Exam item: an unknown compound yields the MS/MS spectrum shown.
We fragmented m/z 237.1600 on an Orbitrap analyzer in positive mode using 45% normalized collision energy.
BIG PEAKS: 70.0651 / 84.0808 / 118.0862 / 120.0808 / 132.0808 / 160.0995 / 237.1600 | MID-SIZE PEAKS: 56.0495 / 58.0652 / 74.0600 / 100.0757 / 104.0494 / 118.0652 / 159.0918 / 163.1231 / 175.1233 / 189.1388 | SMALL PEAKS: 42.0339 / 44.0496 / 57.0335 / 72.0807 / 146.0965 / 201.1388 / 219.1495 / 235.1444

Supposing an [M+H]+ ion, M works out to 237.1600 - 1.0073 = 236.1527 Da.
Note: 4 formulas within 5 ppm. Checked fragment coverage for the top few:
C13H20N2O2 +1.0 ppm, 98%
C6H20N8S -1.9 ppm, 26%
C10H21FN2O3 -3.8 ppm, 41%
Going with C13H20N2O2 here - most fragments fit it, +1.0 ppm off, RDBE 5.
Assigned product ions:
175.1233 C11H15N2+, loss of C2H6O2
160.0995 C10H12N2+, loss of C3H9O2
132.0808 C9H10N+, loss of C4H11NO2
120.0808 C8H10N+, loss of C5H11NO2
118.0862 C5H12NO2+, loss of C8H9N
104.0494 C7H6N+, loss of C6H15NO2
84.0808 C5H10N+, loss of C8H11NO2
70.0651 C4H8N+, loss of C9H13NO2
56.0495 C3H6N+, loss of C10H15NO2
Fragment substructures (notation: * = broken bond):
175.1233 *CN1CCN(c2ccccc2)CC1
160.0995 *N1CCN(c2ccccc2)CC1
Compound: OCC(O)CN1CCN(c2ccccc2)CC1; Formula: C13H20N2O2
Assigned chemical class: Organoheterocyclic compounds > Diazinanes > Piperazines
